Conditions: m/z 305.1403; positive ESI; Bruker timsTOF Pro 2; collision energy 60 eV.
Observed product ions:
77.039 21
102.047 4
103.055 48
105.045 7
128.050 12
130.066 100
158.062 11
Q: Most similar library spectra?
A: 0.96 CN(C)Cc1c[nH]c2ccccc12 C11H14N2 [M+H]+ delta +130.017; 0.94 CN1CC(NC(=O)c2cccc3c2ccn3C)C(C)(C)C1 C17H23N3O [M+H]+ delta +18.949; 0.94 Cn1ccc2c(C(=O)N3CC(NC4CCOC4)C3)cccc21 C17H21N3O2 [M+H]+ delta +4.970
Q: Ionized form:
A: [M+H]+
Q: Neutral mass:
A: 304.1324
Q: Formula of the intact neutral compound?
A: C18H16N4O
Q: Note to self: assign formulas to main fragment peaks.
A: 158.062 C10H8NO+; 130.066 C9H8N+; 128.050 C9H6N+; 77.039 C6H5+
Q: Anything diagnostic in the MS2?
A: 77.039 = phenyl
Q: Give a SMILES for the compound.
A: c1cc(C(=O)NCc2cn3ccccc3n2)c2ccn(C)c2c1
